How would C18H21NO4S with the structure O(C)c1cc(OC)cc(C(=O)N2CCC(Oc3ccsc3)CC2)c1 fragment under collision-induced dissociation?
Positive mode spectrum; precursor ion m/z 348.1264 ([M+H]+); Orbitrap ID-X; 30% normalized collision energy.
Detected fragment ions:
idx	Product m/z	RA
1	151.0751	58
2	165.0545	100
3	206.0811	18
4	248.1278	17
